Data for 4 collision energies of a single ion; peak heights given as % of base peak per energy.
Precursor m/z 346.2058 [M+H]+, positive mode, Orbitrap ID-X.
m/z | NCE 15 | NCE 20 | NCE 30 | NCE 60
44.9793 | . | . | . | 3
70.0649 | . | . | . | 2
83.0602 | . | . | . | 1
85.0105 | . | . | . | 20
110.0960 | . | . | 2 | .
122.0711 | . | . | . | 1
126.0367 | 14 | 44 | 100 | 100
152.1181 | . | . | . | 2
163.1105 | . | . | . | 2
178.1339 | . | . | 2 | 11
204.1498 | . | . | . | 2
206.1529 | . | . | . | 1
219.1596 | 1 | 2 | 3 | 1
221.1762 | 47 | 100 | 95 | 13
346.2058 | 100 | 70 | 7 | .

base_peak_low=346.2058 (C18H28N5S+); base_peak_high=126.0367 (C6H8NS+)
1. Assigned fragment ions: 221.1762 C12H21N4+, 178.1339 C10H16N3+, 126.0367 C6H8NS+
2. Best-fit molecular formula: C18H27N5S
3. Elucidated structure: Cc1nc(C)c(CN2CCN(c3ccc(C(C)(C)C)nn3)CC2)s1
